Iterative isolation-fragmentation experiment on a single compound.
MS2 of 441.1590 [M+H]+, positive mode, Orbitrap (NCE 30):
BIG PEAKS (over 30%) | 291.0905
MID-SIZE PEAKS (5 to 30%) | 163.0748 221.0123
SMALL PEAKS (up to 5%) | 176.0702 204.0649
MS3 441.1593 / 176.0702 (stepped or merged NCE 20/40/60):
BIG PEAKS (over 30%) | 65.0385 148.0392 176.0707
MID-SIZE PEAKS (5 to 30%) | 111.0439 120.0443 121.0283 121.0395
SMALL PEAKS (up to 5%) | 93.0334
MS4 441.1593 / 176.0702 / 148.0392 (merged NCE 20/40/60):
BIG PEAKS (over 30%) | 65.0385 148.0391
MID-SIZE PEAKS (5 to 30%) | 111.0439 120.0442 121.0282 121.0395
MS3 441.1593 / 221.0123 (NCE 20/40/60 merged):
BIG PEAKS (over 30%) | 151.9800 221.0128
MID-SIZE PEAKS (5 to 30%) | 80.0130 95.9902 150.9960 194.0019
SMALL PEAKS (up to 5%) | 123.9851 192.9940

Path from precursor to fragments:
C22H25N4O4S+, minus C14H20O2 gives C8H5N4O2S+
{"formula": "C22H24N4O4S", "smiles": "CCOc1ccc(C(=O)Cn2nc3n(CCC(C)C)c(=O)c4sccc4n3c2=O)cc1"}
